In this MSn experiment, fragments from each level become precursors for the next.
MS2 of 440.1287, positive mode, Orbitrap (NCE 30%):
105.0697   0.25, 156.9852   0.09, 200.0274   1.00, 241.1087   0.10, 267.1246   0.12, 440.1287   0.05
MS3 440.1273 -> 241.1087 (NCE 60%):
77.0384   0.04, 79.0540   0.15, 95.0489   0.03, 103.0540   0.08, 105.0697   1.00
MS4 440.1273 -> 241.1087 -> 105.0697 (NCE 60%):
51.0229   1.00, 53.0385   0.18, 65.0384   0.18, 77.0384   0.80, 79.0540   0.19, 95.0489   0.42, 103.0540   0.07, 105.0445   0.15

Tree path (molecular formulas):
C22H20ClFN5O2+ -(C9H7ClFNO)-> C13H13N4O+ -(C5H4N4O)-> C8H9+
{"adduct": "[M+H]+", "formula": "C22H19ClFN5O2", "smiles": "Cc1cccc(Cn2cnc3c(cnn3CCNC(=O)c3c(F)cccc3Cl)c2=O)c1"}
